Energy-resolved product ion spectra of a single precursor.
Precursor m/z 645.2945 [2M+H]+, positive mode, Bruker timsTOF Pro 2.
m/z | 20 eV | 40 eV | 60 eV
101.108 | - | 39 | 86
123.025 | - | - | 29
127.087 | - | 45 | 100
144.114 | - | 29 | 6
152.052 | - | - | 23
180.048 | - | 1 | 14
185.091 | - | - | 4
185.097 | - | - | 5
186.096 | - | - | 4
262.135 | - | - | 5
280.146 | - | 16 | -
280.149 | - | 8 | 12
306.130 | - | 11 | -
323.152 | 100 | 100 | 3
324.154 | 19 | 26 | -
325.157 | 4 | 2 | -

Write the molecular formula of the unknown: C15H19FN4O3. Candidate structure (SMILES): NC(=O)N1CCCN(C(=O)CNC(=O)c2cccc(F)c2)CC1. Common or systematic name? 4-{2-[(3-fluorophenyl)formamido]acetyl}-1,4-diazepane-1-carboxamide.
